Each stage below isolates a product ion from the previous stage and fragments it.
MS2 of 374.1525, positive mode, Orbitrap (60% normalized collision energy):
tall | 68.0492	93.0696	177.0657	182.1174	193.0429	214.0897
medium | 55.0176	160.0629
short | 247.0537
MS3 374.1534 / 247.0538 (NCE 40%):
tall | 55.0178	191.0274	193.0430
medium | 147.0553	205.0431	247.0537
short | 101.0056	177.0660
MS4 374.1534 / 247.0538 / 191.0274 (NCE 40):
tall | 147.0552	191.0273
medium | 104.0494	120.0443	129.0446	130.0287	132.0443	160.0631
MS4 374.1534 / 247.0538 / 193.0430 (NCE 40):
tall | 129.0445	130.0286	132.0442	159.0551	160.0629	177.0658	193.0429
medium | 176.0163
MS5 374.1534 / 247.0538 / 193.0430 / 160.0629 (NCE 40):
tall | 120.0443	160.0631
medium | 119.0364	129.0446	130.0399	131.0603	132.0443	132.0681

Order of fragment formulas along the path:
C19H24N3O3S+, minus C7H13NO gives C12H11N2O2S+, minus C3H4O gives C9H7N2OS+
C19H24N3O3S+, minus C7H13NO gives C12H11N2O2S+, minus C3H2O gives C9H9N2OS+, minus HS gives C9H8N2O+
Precursor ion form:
[M+H]+
Anyone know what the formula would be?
C19H23N3O3S
Q: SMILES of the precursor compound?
O=C(CCSCc1nc(=O)c2ccccc2[nH]1)N1C2CCC1CC(O)C2
